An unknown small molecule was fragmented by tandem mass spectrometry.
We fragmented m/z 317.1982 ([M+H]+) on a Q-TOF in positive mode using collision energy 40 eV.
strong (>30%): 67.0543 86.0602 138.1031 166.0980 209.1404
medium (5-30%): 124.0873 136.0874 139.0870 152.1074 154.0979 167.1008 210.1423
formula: C17H24N4O2
groups: amide; aniline nitrogen; morpholine; pyrimidine
smiles: CN(C)c1nccc(C2CN(C(=O)CC3C=CCC3)CCO2)n1
name: 2-(cyclopent-2-en-1-yl)-1-{2-[2-(dimethylamino)pyrimidin-4-yl]morpholin-4-yl}ethan-1-one
